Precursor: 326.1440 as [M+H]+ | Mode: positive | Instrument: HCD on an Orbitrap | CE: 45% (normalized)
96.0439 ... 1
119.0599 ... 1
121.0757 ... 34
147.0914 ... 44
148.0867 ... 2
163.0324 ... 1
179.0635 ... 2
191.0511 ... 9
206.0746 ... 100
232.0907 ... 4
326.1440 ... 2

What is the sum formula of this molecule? C17H19N5S
Key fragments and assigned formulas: 206.0746 C10H12N3S+, 147.0914 C9H11N2+, 121.0757 C7H9N2+
Structural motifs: pyridine; piperazine; thiophene; pyrimidine
Proposed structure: CCc1cc2c(N3CCN(c4ccccn4)CC3)ncnc2s1
State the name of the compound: 6-Ethyl-4-(4-(pyridin-2-yl)piperazin-1-yl)thieno[2,3-d]pyrimidine
